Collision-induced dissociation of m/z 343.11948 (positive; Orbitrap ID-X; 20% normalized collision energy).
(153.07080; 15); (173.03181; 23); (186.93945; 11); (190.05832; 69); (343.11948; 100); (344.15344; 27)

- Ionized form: [M+Na]+
- From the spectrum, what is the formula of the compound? C15H20N4O2S
- Can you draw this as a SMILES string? Cc1nc(C(=O)NC(C)(C)c2nc(C)c(C)s2)c(=O)[nH]c1C
